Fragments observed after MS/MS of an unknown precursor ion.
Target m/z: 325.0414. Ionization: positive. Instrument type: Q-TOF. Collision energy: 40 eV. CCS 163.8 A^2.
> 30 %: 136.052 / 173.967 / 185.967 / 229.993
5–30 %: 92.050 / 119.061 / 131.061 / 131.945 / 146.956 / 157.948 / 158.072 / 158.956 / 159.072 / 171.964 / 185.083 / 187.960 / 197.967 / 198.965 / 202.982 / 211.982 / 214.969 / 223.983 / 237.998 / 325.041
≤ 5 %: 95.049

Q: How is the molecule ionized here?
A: [M+H]+
Q: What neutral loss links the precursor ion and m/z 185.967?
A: C6H9N3O
Q: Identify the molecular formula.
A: C11H13BrN6O
Q: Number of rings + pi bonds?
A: 8
Q: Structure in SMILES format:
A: COC1CN(c2ncncc2Br)CC1c1c[nH]nn1
